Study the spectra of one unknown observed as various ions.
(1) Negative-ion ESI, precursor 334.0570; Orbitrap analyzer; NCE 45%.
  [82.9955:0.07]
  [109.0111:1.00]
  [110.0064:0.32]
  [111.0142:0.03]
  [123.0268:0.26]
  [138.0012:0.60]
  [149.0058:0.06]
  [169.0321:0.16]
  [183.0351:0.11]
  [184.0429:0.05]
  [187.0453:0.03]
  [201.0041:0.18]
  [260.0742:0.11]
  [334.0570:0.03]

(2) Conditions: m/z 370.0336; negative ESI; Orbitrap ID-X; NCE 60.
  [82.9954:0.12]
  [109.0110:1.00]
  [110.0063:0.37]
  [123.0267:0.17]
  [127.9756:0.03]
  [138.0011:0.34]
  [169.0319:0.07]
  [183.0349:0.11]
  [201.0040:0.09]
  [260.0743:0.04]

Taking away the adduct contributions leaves 335.0643 from 334.0570 as [M-H]-; 335.0642 from 370.0336 as [M+Cl]-.
formula	C16H17NO3S2
fragments	from the [M+Cl]- precursor, 183.0349 C8H9NO2S-, 138.0011 C6H4NOS-, 123.0267 C7H7S-, 110.0063 C5H4NS-, 109.0110 C6H5S-
smiles	CCOC(=O)c1sc(NC(=O)CSc2ccccc2)cc1C
